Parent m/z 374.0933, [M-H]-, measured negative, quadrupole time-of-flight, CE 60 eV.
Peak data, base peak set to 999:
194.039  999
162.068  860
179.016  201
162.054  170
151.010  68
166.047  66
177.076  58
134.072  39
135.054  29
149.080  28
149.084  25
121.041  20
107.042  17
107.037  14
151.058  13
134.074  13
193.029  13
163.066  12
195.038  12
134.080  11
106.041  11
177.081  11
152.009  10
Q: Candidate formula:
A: C16H17N5O4S
Q: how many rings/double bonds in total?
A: 11
Q: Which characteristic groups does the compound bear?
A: amide; imide; urea; thioether; furan
Q: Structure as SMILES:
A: c1ccoc1CNC(=O)NC(=O)CSc1nnc(-c2ccoc2C)n1C
